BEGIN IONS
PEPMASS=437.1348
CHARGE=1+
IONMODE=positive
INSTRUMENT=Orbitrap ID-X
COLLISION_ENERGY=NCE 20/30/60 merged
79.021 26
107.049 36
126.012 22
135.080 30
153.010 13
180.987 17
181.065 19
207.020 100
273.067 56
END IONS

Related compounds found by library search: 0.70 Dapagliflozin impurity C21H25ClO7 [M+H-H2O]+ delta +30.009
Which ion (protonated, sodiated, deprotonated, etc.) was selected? [M+H]+
Q: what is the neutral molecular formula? C22H25ClO7
List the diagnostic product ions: 107.049 = hydroxybenzyl
What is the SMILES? CCOc1ccc(Cc2cc(C34OCC(CO)(O3)C(O)C(O)C4O)ccc2Cl)cc1
What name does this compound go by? Ertugliflozin
